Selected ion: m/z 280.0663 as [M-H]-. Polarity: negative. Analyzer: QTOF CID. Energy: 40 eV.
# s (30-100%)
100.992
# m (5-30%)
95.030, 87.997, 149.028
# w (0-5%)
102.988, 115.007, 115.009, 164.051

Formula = C13H13ClFN3O
Fragments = 95.030 C6H4F-
Smiles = c1(F)ccc(C(C)NC(=O)Cn2cc(Cl)cn2)cc1
